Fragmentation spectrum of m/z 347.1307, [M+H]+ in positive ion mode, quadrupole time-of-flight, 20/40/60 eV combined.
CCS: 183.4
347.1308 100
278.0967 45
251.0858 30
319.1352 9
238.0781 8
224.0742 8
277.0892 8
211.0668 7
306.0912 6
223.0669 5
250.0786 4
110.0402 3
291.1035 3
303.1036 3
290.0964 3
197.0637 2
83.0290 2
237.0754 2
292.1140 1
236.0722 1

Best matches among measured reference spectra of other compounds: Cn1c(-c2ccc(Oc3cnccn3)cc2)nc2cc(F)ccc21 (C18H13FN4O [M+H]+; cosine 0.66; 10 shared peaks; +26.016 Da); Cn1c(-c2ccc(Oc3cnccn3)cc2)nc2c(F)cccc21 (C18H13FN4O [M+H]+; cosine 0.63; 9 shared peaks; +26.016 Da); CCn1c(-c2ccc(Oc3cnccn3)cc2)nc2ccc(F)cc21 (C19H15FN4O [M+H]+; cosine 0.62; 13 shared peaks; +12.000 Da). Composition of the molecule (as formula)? C20H15FN4O. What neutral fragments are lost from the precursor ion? CO (carbon monoxide) to 319.1352. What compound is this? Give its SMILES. Fc1cccc2c1nc(-c1ccc(Oc3cnccn3)cc1)n2C1CC1. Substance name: 1-cyclopropyl-4-fluoro-2-[4-(pyrazin-2-yloxy)phenyl]-1H-1,3-benzodiazole.
